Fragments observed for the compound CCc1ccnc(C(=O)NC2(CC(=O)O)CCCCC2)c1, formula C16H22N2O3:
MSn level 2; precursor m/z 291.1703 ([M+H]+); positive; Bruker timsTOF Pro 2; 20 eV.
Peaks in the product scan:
| m/z | rel. int. | ion |
|---|---|---|
| 81.0704 | 3 | C6H9+ |
| 106.0656 | 5 | C7H8N+ |
| 123.0808 | 11 | C8H11O+ |
| 134.0605 | 11 | C8H8NO+ |
| 151.0871 | 100 | C8H11N2O+ |
| 231.1499 | 8 | C14H19N2O+ |
| 273.1602 | 5 | C16H21N2O2+ |
| 291.1712 | 16 | C16H23N2O3+ |
CCS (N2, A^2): 170.7
